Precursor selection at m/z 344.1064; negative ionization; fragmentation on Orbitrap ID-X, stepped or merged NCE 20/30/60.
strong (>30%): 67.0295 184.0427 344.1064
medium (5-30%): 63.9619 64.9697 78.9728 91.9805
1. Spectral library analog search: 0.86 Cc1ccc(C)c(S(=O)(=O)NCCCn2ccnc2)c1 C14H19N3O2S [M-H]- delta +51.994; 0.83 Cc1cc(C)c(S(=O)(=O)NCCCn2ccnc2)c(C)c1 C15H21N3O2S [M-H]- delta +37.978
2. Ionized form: [M-H]-
3. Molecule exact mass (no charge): 345.1147
4. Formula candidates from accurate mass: C10H16FN9O2S (+1.5 ppm), C16H21ClFNO4 (-1.8 ppm), C17H19N3O3S (-3.0 ppm), C15H18F3N3OS (+4.1 ppm), C13H15N9OS (+4.8 ppm); 37 CHNOPSFCl formulas within 5 ppm
5. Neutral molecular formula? C17H19N3O3S
6. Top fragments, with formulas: 91.9805 CH2NO2S-, 67.0295 C3H3N2-, 64.9697 HO2S-
7. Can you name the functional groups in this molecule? sulfonamide; benzene ring; furan; pyrazole
8. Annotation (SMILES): Cc1cccc(CS(=O)(=O)NCC(c2ccco2)n2cccn2)c1
